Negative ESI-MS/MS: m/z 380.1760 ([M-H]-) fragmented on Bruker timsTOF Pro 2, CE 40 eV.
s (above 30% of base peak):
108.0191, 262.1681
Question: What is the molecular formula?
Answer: C17H27N5O3S
Question: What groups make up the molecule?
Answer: sulfone; tertiary amine; urea; piperazine; pyrazole
Question: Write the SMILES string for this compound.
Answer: O=C(Nc1ccnn1C1CCS(=O)(=O)C1)N1CCN(C2CCCC2)CC1
Question: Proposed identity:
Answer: 4-cyclopentyl-N-[1-(1,1-dioxo-1lambda6-thiolan-3-yl)-1H-pyrazol-5-yl]piperazine-1-carboxamide
